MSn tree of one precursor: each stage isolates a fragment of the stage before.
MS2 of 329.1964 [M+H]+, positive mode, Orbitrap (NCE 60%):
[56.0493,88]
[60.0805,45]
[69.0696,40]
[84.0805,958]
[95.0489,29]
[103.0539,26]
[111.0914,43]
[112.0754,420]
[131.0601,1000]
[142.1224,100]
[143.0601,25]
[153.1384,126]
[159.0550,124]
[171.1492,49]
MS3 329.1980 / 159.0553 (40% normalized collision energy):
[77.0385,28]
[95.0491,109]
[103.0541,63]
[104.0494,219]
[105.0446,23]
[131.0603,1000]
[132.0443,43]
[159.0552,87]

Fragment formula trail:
C18H25N4O2+, minus C9H18N2O gives C9H7N2O+
Question: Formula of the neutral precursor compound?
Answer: C18H24N4O2
Question: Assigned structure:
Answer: CCCNC(=O)C1CCCN(C(=O)Cc2ccc3cn[nH]c3c2)C1
